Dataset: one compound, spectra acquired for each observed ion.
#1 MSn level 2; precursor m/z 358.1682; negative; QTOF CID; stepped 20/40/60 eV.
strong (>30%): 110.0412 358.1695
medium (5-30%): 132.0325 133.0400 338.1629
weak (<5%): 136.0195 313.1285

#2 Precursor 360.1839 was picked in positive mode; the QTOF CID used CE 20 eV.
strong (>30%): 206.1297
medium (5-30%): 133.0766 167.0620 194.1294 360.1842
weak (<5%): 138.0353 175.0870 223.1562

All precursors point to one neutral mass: 359.1755 from 358.1682 as [M-H]-; 359.1766 from 360.1839 as [M+H]+.
1. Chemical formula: C18H22FN5O2
2. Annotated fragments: from the [M+H]+ precursor, 175.0870 C10H11N2O+, 167.0620 C8H8FN2O+, 133.0766 C8H9N2+
3. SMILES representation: CN1C(=O)CCC(CNC(=O)Cc2ncccc2F)C1c1cnn(C)c1
